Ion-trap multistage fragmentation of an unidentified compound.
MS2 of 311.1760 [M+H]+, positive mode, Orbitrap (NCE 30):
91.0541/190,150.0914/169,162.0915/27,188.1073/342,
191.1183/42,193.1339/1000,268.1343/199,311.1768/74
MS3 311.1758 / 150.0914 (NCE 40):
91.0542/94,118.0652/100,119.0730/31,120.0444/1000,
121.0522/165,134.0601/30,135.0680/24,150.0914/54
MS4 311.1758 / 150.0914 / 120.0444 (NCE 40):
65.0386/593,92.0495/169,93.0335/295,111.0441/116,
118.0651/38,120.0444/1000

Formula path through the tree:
C19H23N2O2+, minus C10H11NO gives C9H12NO+, minus C2H6 gives C7H6NO+
1. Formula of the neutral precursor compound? C19H22N2O2
2. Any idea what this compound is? PTGR2-IN-1
3. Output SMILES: COc1ccccc1N1CCN(C(=O)Cc2ccccc2)CC1
